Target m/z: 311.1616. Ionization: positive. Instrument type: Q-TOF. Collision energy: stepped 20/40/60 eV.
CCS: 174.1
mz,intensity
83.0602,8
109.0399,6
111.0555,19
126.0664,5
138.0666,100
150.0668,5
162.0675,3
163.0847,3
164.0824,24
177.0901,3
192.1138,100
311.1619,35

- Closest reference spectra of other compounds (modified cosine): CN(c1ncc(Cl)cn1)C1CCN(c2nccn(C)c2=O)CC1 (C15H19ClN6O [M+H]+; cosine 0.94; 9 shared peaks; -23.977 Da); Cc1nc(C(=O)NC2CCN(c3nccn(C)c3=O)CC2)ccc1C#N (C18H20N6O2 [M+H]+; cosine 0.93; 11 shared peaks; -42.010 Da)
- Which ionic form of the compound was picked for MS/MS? [M+H]+
- Formulas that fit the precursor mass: C16H18N6O (+0.4 ppm), C8H19F5N6O (+0.9 ppm), C21H20F2 (+3.3 ppm), C10H23ClN6O3 (+7.4 ppm), C18H24F2S (-7.6 ppm); 30 CHNOPSFCl formulas within 10 ppm
- Molecular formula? C16H18N6O
- Hydrogen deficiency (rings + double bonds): 11
- Annotated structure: Cn1ccnc(N2CCC(Nc3ccc(C#N)cn3)CC2)c1=O
